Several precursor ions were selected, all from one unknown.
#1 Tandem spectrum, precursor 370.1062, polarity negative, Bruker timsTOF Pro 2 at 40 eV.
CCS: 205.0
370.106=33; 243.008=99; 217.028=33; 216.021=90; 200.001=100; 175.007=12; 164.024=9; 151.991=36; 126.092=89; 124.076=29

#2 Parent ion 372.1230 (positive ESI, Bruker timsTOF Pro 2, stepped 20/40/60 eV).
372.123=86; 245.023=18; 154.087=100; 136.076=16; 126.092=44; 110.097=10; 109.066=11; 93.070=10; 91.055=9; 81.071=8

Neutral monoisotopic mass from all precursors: 371.1135 from 370.1062 as [M-H]-; 371.1157 from 372.1230 as [M+H]+.
What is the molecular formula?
C18H18ClN5O2
Annotate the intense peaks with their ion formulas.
from the [M+H]+ precursor, 245.023 C11H6ClN4O+; 154.087 C8H12NO2+; 136.076 C8H10NO+; 126.092 C7H12NO+; 109.066 C7H9O+
Q: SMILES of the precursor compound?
N#Cc1cc(Cl)ccc1-n1ccc(NC(=O)N2CCC3CCC(O)C32)n1
